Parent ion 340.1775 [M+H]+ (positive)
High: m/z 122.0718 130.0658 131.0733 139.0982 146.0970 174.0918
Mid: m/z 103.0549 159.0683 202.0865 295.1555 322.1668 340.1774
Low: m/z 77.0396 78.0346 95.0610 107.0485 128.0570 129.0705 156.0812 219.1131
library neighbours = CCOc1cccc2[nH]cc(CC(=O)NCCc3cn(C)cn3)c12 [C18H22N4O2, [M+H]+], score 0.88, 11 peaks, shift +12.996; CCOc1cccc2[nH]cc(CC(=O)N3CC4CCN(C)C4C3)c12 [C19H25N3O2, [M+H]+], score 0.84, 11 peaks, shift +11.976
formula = C18H21N5O2
smiles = CCOc1cccc2[nH]cc(CC(=O)NC3(c4nnc[nH]4)CCC3)c12
instrument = Bruker timsTOF Pro 2
collision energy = 20/40/60 eV combined
ccs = 177.2
